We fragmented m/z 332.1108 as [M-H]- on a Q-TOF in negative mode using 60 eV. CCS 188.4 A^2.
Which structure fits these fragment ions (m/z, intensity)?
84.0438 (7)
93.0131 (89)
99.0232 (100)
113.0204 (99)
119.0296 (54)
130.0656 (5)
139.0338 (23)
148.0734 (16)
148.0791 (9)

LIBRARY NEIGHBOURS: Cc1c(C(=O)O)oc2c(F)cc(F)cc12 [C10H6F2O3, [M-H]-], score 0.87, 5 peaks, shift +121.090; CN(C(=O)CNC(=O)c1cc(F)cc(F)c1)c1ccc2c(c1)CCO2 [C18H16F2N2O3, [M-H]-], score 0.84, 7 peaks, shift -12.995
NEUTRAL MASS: 333.1176
CANDIDATE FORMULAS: C9H20FN3O9 (-0.8 ppm), C18H17F2NO3 (+1.3 ppm), C13H17F6NO2 (+5.2 ppm), C9H22F2N5O2PS (-5.7 ppm), C15H21F2NO3S (-8.8 ppm); 62 CHNOPSFCl formulas within 10 ppm
FORMULA: C18H17F2NO3
PRECURSOR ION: C18H16F2NO3-
FRAGMENTS: 119.0296 C8H4F-; 113.0204 C6H3F2-; 99.0232 C8H3-; 93.0131 C6H2F-; 84.0438 C4H6NO-
RDBE: 10
GROUPS: carboxylic acid; amide; benzene ring; aryl fluoride
SMILES: O=C(CCc1ccc(C(=O)O)cc1)NC(C)c1ccc(F)c(F)c1
